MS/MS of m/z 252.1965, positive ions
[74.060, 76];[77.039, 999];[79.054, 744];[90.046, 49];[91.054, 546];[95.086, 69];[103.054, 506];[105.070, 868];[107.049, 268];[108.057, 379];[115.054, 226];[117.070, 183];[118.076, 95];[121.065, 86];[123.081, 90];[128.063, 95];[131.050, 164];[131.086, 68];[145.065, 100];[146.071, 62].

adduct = [M+H]+
candidate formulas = C12H26FNO3 (-1.8 ppm), C15H25NO2 (+2.8 ppm), C8H22FN7O (+8.9 ppm); 5 CHNOPSFCl formulas within 10 ppm
formula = C15H25NO2
diagnostic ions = 77.039 = phenyl
smiles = Cc1cc(C)cc(OCC(O)CNC(C)(C)C)c1
instrument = Bruker timsTOF Pro 2
collision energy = 60 eV
ccs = 165.9
